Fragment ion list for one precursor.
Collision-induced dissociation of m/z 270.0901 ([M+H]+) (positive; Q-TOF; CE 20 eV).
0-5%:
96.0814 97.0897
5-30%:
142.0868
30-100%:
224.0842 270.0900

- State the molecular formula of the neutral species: C13H16ClNO3
- Compound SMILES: C(=O)(O)C1CCCN1CCOc1ccc(Cl)cc1
